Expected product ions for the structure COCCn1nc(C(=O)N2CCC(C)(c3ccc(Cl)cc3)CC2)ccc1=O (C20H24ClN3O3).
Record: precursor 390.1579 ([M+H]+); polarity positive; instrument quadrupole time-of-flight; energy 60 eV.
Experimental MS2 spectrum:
[194.0742, 33]; [179.0270, 12]; [165.0481, 33]; [158.1096, 7]; [151.0507, 17]; [151.0318, 100]; [143.0861, 29]; [142.0786, 12]; [139.0319, 15]; [137.0161, 32]; [130.0785, 33]; [129.0706, 23]; [128.0628, 8]; [125.0170, 62]; [123.0561, 13]; [123.0198, 5]; [116.0625, 51]; [115.0550, 50]; [103.0543, 7]
CCS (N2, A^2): 195.8
